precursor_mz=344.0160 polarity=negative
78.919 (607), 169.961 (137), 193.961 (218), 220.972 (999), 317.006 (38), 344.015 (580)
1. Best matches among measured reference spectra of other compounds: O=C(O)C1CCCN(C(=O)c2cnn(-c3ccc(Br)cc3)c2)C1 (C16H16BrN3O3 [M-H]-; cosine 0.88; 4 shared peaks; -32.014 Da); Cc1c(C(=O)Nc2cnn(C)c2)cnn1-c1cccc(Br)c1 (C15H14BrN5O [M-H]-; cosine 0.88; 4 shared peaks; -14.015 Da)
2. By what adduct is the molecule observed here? [M-H]-
3. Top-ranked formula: C14H12BrN5O
4. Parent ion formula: C14H11BrN5O-
5. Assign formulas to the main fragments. 220.972 C9H6BrN2-, 78.919 Br-
6. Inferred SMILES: O=C(Nc1cnn(C)c1)c1cnn(-c2ccc(Br)cc2)c1
7. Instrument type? Bruker timsTOF Pro 2
8. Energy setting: stepped 20/40/60 eV
9. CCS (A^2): 178.8
